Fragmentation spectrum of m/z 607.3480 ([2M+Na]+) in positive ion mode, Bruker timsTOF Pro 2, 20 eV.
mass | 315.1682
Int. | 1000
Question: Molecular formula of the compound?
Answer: C16H24N2O3
